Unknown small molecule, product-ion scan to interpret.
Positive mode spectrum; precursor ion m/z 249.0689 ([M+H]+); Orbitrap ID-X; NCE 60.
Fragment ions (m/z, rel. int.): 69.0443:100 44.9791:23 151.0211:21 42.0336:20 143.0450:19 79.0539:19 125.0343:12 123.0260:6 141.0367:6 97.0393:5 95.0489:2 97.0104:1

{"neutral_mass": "248.0619", "precursor_ion": "C12H13N2O2S+", "fragments": "151.0211 C8H7OS+; 69.0443 C3H5N2+; 44.9791 CHS+", "formula": "C12H12N2O2S", "rdbe": "8", "class": "Carbonyl compounds", "groups": "ketone, thioether, benzene ring, imidazole", "name": "Enoximone", "smiles": "CSc1ccc(C(=O)c2[nH]c(=O)[nH]c2C)cc1"}
